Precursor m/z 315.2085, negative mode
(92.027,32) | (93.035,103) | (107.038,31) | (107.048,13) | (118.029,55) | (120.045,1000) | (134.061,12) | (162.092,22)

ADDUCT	[M-H]-
NEUTRAL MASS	316.2151
FORMULA	C19H28N2O2
FRAGMENTS	120.045 C7H6NO-; 118.029 C7H4NO-; 107.038 C6H5NO-; 93.035 C6H5O-; 92.027 C6H4O-
SMILES	CC(C)CN(CCCC1(C#N)CCOCC1)c1cccc(O)c1
INSTRUMENT	Bruker timsTOF Pro 2
COLLISION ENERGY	60 eV
CCS	183.8
